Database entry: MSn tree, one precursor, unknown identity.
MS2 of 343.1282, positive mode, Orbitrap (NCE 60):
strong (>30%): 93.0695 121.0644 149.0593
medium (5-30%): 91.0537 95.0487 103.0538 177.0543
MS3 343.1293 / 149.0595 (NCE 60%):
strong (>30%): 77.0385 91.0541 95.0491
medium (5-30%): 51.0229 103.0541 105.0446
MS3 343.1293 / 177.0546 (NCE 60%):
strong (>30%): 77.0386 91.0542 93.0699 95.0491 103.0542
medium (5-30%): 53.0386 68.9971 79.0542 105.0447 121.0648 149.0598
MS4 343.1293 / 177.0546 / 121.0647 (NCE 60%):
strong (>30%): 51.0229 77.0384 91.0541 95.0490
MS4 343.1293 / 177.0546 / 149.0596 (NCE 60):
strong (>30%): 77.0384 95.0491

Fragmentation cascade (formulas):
C18H19N2O5+, minus C9H10N2O3 gives C9H9O2+
C18H19N2O5+, minus C8H10N2O2 gives C10H9O3+, minus C2O2 gives C8H9O+
C18H19N2O5+, minus C8H10N2O2 gives C10H9O3+, minus CO gives C9H9O2+
Ion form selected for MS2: [M+H]+
Empirical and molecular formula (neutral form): C18H18N2O5
What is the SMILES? O=C(NC(C(=O)O)c1ccc2c(c1)CCO2)c1noc2c1CCCC2
